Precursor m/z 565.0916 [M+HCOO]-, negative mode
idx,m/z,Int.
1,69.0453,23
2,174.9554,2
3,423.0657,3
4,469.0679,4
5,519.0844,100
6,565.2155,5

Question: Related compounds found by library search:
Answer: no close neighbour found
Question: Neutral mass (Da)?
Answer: 520.0937
Question: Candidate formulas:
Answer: C18H30ClO11PS (-0.2 ppm), C21H18ClF5N4O4 (-0.5 ppm), C24H22F2N2O5S2 (-0.8 ppm), C18H19ClF2N6O8 (+2.5 ppm); 326 CHNOPSFCl formulas within 5 ppm
Question: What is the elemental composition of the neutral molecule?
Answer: C21H18ClF5N4O4
Question: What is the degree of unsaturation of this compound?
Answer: 12
Question: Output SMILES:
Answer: CCn1c(CO)nn(-c2cc(OC(C)C(F)(F)F)c(C(=O)Nc3c(F)cccc3Cl)cc2F)c1=O
Question: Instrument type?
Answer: Orbitrap ID-X
Question: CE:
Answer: 20% (normalized)
